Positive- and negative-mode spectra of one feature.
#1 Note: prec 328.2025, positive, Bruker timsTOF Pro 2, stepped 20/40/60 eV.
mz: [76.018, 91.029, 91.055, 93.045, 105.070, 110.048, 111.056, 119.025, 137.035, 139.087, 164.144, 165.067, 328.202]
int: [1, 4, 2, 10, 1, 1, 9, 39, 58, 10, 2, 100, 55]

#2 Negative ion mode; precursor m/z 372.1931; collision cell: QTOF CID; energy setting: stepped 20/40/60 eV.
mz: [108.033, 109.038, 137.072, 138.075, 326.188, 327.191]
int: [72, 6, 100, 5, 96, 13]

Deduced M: 327.1952 from 328.2025 as [M+H]+; 327.1949 from 372.1931 as [M+HCOO]-.
Question: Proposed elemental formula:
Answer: C19H25N3O2
Question: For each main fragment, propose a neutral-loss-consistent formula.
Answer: from the [M+HCOO]- precursor, 326.188 C19H24N3O2-; 137.072 C7H9N2O-; 108.033 C5H4N2O-
Question: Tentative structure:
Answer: CCn1cc(NC(=O)NC(C)(C)CCc2ccccc2)ccc1=O
Question: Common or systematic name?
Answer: 3-(1-ethyl-6-oxo-1,6-dihydropyridin-3-yl)-1-(2-methyl-4-phenylbutan-2-yl)urea
